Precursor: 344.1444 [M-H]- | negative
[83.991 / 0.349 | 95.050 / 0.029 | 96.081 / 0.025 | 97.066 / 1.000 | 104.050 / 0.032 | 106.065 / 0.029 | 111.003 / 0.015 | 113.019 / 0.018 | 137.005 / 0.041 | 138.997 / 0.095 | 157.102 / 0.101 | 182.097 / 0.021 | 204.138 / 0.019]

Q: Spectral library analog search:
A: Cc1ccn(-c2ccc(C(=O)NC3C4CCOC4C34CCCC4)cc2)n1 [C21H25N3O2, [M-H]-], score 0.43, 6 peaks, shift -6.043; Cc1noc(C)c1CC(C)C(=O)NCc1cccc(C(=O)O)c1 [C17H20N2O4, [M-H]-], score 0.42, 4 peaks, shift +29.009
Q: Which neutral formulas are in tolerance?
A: C13H26F2NO5P (0.0 ppm), C9H25FN7O2PS (+1.4 ppm), C18H23N3O2S (+1.7 ppm), C20H24ClNO2 (+6.1 ppm), C15H25Cl2N5 (+8.6 ppm); 58 CHNOPSFCl formulas within 10 ppm
Q: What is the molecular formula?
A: C18H23N3O2S
Q: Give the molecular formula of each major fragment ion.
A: 157.102 C12H13-; 97.066 C6H9O-; 83.991 C3H2NS-
Q: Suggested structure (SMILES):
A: O=C(NCc1nccs1)NC(c1ccccc1)C1(CO)CCCC1
Q: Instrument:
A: Bruker timsTOF Pro 2
Q: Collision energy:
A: 40 eV
Q: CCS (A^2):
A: 184.1
